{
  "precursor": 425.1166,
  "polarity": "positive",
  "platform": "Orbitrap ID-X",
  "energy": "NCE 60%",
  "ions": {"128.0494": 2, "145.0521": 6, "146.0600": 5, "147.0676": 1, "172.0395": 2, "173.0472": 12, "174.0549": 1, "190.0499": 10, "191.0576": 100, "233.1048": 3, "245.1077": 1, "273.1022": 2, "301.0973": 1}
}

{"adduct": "[M+H]+", "formula": "C22H20N2O5S", "smiles": "Cc1oc2ccc(NS(=O)(=O)c3cccc4cccnc34)cc2c1C(=O)OC(C)C"}
